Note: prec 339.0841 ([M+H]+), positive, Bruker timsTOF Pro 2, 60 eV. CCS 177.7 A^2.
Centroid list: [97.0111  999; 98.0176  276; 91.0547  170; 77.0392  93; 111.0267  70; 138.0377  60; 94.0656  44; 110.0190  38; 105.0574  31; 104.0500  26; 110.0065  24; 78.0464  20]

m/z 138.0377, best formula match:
C7H8NS+
Product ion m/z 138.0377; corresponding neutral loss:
C8H11NO3S
What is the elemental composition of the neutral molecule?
C15H18N2O3S2
Note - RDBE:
8
Q: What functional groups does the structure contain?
methoxy, sulfonamide, benzene ring, thiazole
Top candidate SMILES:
COc1ccc(C)cc1S(=O)(=O)NCc1nc(C2CC2)cs1
